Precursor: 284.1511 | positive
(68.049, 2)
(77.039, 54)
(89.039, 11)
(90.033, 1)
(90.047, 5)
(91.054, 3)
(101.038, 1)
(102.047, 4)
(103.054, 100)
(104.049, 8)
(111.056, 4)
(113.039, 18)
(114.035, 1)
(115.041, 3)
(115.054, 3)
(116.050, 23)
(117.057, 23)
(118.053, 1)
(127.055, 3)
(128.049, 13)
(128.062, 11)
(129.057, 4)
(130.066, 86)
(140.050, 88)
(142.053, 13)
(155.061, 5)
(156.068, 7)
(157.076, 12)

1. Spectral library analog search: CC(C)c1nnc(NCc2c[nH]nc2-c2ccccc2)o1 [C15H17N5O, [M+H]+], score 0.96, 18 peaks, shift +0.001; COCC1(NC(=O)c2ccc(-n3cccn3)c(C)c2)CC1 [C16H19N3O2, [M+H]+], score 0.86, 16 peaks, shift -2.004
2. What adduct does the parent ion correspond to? [M+H]+
3. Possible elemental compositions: C15H17N5O (+1.8 ppm), C13H22N3O2P (-4.0 ppm), C10H23FN3O3P (-8.1 ppm), C11H23ClFN3O2 (-8.7 ppm); 16 CHNOPSFCl formulas within 10 ppm
4. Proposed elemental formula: C15H17N5O
5. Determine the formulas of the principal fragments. 140.050 C10H6N+, 128.049 C9H6N+, 77.039 C6H5+
6. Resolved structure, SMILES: CCCc1nnc(NCc2c[nH]nc2-c2ccccc2)o1
7. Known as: N-[(3-phenyl-1H-pyrazol-4-yl)methyl]-5-propyl-1,3,4-oxadiazol-2-amine
8. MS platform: Bruker timsTOF Pro 2
9. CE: 60 eV
10. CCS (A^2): 165.3
